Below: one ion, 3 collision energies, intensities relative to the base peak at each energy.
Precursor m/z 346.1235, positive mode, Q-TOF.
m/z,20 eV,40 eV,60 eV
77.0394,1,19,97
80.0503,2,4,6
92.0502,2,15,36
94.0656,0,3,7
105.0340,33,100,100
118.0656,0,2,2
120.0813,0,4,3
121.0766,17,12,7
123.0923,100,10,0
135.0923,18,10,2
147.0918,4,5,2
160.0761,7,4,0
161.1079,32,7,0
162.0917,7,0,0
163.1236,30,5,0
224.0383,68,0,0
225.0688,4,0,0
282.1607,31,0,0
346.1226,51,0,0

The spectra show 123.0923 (C7H11N2+) as the strongest signal at low energy, with 105.0340 (C7H5O+) taking its place at high energy.
adduct: [M+H]+
fragments: 224.0383 C10H10NO3S+; 123.0923 C7H11N2+; 121.0766 C7H9N2+; 105.0340 C7H5O+; 92.0502 C6H6N+; 77.0394 C6H5+
formula: C17H19N3O3S
smiles: c1cccnc1CN(C)S(=O)(=O)C1CN(C(=O)c2ccccc2)C1
